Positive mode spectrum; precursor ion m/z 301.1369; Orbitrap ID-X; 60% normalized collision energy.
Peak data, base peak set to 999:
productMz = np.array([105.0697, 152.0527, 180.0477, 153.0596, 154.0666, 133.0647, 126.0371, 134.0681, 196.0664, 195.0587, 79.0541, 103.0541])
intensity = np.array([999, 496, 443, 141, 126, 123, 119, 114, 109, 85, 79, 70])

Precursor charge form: [M+H]+. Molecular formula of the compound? C17H20N2OS. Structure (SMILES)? Cc1ccc(CNC(=O)c2cc3c(s2)N(C)CCC3)cc1. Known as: 7-METHYL-N-[(4-METHYLPHENYL)METHYL]-4H,5H,6H,7H-THIENO[2,3-B]PYRIDINE-2-CARBOXAMIDE.
